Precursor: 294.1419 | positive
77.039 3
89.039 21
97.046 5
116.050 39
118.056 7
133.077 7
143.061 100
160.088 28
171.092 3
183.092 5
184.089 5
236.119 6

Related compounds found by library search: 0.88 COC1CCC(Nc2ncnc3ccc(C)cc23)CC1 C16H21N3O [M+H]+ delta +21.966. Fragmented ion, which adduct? [M+H]+. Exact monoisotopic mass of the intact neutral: 293.1340. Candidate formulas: C15H17F2N3O (+2.2 ppm), C9H19N5O6 (+3.7 ppm), C18H16FN3 (+6.1 ppm), C9H20ClN7O2 (-7.1 ppm), C10H20FN5O2S (+8.4 ppm); 20 CHNOPSFCl formulas within 10 ppm. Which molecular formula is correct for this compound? C15H17F2N3O. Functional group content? alcohol, benzene ring, pyrimidine. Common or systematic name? rac-(1R,6S)-2,2-difluoro-6-[(6-methylquinazolin-4-yl)amino]cyclohexan-1-ol. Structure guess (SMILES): Cc1ccc2ncnc(NC3CCCC(F)(F)C3O)c2c1. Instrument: Bruker timsTOF Pro 2. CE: 60 eV. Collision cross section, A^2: 167.3.
